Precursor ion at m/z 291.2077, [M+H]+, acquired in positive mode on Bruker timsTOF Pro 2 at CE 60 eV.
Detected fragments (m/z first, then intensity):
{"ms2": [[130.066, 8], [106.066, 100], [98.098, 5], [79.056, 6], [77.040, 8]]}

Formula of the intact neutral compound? C17H26N2O2. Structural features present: amide, tertiary amine, benzene ring, piperidine. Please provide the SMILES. CCOCC1CCN(Cc2ccccc2NC(C)=O)CC1.
